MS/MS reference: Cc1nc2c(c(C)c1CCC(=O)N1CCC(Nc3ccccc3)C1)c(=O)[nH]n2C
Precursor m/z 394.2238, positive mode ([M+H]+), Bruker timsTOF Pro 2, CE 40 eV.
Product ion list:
Mass         rel. int.
=========================
118.0657     3
135.0926     3
163.1239     9
190.0984     100
232.1092     12
376.2146     3
394.2247     6
CCS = 188.4
